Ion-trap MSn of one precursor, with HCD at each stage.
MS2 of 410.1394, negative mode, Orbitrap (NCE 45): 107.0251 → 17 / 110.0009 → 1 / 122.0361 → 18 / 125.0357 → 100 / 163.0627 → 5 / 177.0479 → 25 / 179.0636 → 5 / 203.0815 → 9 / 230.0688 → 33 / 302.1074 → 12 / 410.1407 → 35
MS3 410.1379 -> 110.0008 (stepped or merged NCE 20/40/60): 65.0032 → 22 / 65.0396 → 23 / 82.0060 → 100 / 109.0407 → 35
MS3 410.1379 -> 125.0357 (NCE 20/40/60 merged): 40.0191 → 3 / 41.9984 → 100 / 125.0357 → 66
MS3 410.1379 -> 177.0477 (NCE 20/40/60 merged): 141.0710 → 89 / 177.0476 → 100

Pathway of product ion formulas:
C21H21ClN5O2- -(C10H11N5O2)-> C11H10Cl-
1. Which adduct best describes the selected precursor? [M-H]-
2. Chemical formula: C21H22ClN5O2
3. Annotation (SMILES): Cc1cc(NC(=O)C2(c3ccc(Cl)cc3)CCCC2)n(-c2nc(=O)cc(C)[nH]2)n1
